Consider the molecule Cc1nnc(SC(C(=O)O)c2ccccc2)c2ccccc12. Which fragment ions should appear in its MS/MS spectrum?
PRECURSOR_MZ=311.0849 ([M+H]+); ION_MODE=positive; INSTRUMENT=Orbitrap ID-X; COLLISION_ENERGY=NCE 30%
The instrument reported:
strong (>30%): 135.0439 [C8H7O2+] 177.0480 [C9H9N2S+]
medium (5-30%): 107.0490 [C7H7O+] 176.0403 [C9H8N2S+] 265.0796 [C16H13N2S+] 311.0851 [C17H15N2O2S+]
weak (<5%): 79.0540 [C6H7+] 293.0747 [C17H13N2OS+]
